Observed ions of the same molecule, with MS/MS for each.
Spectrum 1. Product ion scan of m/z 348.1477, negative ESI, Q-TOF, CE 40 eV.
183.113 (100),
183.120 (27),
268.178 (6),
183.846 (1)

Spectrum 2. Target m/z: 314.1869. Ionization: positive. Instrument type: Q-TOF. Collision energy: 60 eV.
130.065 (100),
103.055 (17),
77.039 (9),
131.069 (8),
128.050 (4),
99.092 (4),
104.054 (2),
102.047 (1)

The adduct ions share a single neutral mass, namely 313.1783 from 348.1477 as [M+Cl]-; 313.1796 from 314.1869 as [M+H]+.
Molecular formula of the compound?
C18H23N3O2
Major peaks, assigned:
from the [M+Cl]- precursor, 268.178 C17H22N3-, 183.113 C9H15N2O2-
Give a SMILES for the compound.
O=C(O)C1(CN2CCN(Cc3cc4ccccc4[nH]3)CC2)CC1
